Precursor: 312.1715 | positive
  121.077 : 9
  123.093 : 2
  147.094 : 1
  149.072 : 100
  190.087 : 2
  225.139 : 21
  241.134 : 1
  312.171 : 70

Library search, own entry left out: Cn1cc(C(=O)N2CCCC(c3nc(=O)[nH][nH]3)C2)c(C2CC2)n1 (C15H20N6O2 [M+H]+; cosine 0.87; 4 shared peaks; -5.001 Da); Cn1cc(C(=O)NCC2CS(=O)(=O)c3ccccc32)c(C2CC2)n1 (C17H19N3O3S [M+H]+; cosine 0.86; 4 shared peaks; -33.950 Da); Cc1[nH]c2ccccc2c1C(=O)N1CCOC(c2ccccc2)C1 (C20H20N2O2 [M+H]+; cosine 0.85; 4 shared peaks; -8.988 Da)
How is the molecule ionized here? [M+H]+
Exact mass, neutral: 311.1634
Q: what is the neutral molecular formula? C18H21N3O2
How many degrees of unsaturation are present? 10
Q: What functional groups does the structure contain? amide, benzene ring, morpholine, pyrazole
Connectivity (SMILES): Cn1ncc(C(=O)N2CCOC(c3ccccc3)C2)c1C1CC1
Which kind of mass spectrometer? Bruker timsTOF Pro 2
Which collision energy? 20 eV
Collision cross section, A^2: 175.8
